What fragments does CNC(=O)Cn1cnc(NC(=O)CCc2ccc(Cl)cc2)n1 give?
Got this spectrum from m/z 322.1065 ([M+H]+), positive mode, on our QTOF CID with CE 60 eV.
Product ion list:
70.0407:9 85.0516:36 89.0393:13 97.0517:64 103.0548:22 125.0159:100 139.0318:10 149.0158:14
CCS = 171.1
